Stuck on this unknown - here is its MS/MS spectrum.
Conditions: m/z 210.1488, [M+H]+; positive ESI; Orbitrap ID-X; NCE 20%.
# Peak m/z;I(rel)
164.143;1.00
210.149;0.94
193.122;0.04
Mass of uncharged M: 209.1416
State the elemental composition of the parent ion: C12H20NO2+
Write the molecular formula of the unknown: C12H19NO2
What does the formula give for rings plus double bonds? 4
Q: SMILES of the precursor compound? NC(C(=O)O)C12CC3CC(CC(C3)C1)C2
